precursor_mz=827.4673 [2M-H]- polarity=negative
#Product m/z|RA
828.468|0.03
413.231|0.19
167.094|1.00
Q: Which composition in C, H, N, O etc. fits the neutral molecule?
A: C21H30N6O3
Q: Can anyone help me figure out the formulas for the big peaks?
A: 413.231 C21H29N6O3-; 167.094 C7H11N4O-
Q: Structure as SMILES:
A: CCCN(CCC)C(=O)c1ccc(NC(=O)N2CCC(c3nc(=O)[nH][nH]3)CC2)cc1
Q: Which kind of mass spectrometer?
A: Bruker timsTOF Pro 2
Q: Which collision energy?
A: stepped 20/40/60 eV
Q: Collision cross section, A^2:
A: 292.6
